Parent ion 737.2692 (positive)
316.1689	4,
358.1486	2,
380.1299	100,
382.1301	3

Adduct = [2M+Na]+
Formula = C20H23NO3S
Fragments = 380.1299 C20H23NNaO3S+
Instrument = Bruker timsTOF Pro 2
Collision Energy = 40 eV
Ccs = 266.8
